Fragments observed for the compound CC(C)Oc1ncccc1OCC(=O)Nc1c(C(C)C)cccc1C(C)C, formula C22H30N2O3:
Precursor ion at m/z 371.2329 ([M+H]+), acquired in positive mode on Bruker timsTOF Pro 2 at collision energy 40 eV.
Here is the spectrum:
94.029 (3) 124.040 (100) 136.112 (5) 152.035 (23) 158.096 (15) 176.141 (3) 178.160 (31) 200.142 (7)
Ion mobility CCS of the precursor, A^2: 188.5
